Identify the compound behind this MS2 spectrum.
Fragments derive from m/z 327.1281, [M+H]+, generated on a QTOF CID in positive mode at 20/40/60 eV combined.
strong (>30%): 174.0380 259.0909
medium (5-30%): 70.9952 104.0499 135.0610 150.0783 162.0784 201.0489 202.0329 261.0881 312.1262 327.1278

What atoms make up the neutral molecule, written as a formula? C17H18N4OS. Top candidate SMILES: O=C(Cc1csc(-c2ccccc2)n1)NCCCn1ccnc1.
